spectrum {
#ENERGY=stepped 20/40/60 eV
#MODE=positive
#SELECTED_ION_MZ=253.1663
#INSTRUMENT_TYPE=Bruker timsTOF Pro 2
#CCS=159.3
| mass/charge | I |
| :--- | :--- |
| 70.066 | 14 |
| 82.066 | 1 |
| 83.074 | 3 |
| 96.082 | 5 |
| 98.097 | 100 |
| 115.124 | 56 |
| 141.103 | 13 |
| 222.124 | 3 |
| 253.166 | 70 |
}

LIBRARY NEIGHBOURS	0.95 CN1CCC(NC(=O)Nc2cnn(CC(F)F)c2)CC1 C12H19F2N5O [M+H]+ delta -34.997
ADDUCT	[M+H]+
CANDIDATE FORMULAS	C12H20N4O2 (+1.6 ppm), C7H21ClN8 (+5.0 ppm), C10H25N2O3P (-5.0 ppm), C11H25ClN2O2 (-5.7 ppm); 6 CHNOPSFCl formulas within 10 ppm
FORMULA	C12H20N4O2
SMILES	Cc1noc(C)c1NC(=O)NC1CCN(C)CC1
